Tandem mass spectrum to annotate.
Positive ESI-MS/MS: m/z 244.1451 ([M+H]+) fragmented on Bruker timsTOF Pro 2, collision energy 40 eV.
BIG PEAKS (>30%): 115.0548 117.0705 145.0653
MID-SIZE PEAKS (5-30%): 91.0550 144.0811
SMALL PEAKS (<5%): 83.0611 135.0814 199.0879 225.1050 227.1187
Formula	C14H17N3O
Smiles	NCCCc1noc(-c2ccc3c(c2)CCC3)n1
